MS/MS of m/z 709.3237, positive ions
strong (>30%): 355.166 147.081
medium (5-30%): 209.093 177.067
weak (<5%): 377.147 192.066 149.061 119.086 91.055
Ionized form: [2M+H]+
Composition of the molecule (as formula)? C20H22N2O4
Peak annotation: 355.166 C20H23N2O4+, 209.093 C10H13N2O3+, 177.067 C9H9N2O2+, 147.081 C10H11O+, 91.055 C7H7+
Substructure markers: 91.055 = benzyl/tropylium
Common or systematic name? methyl 3-[({[(2R,4R)-2-methyl-3,4-dihydro-2H-1-benzopyran-4-yl]carbamoyl}amino)methyl]benzoate
Elucidated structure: COC(=O)c1cccc(CNC(=O)NC2CC(C)Oc3ccccc32)c1
Instrument: Bruker timsTOF Pro 2
CE: 20/40/60 eV combined
Collision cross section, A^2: 252.2
